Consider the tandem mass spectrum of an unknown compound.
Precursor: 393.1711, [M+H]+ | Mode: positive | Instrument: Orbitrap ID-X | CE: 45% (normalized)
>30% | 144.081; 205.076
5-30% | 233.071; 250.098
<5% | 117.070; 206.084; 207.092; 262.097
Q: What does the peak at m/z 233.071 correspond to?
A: C15H9N2O+
Q: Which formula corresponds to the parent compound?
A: C25H20N4O
Q: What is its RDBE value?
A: 18
Q: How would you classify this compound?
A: Organoheterocyclic compounds > Quinolines and derivatives > Quinoline carboxamides
Q: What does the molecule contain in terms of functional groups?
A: amide; benzene ring; pyridine; indole
Q: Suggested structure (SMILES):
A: O=C(NCCc1c[nH]c2ccccc12)c1cc(-c2cccnc2)nc2ccccc12
